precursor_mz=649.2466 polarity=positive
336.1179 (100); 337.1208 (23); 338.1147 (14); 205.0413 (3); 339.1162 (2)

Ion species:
[2M+Na]+
Formula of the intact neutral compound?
C14H23N3OS2
Can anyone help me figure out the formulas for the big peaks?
336.1179 C14H23N3NaOS2+, 205.0413 C8H10N2NaOS+
Which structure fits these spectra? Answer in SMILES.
CCc1cnc(C(C)NC(=O)N2CCSC(C)(C)C2)s1
Which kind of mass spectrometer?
Bruker timsTOF Pro 2
Collision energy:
stepped 20/40/60 eV
Collision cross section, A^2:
255.6
